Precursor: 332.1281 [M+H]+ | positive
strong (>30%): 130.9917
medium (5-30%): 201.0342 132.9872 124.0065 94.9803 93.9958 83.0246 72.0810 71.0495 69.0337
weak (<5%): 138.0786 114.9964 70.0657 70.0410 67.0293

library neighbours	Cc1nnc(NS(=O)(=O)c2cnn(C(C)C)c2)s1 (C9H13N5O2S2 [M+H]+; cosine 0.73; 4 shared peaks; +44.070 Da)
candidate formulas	C13H21N3O5S (+1.9 ppm), C16H18ClN5O (+2.5 ppm), C8H22ClN7O3S (+4.5 ppm), C11H15F6N5 (-7.1 ppm), C10H23Cl2N5O3 (+9.1 ppm); 60 CHNOPSFCl formulas within 10 ppm
formula	C13H21N3O5S
smiles	CCCN(CC(=O)OC)S(=O)(=O)c1cnn(C2CCOC2)c1
instrument	Bruker timsTOF Pro 2
collision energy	60 eV
ccs	175.5
